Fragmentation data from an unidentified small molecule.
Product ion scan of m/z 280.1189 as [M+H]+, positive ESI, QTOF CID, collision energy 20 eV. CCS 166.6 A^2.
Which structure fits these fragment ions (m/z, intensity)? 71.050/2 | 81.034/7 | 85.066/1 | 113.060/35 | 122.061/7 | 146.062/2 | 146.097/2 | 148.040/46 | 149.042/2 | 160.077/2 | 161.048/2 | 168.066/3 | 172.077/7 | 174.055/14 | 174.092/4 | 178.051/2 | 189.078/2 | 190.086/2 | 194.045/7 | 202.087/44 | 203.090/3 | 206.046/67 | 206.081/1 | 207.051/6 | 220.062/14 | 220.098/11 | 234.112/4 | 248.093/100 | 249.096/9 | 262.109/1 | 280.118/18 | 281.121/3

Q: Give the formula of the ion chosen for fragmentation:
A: C14H18NO5+
Q: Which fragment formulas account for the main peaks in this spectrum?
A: 248.093 C13H14NO4+, 220.098 C12H14NO3+, 220.062 C11H10NO4+, 206.046 C10H8NO4+, 202.087 C12H12NO2+, 174.055 C10H8NO2+, 148.040 C8H6NO2+, 113.060 C6H9O2+
Q: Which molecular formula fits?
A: C14H17NO5
Q: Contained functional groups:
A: carboxylic acid; amide; methoxy; benzene ring
Q: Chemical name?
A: 2-[3-(3-methoxycyclobutaneamido)phenoxy]acetic acid
Q: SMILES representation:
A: COC1CC(C(=O)Nc2cccc(OCC(=O)O)c2)C1
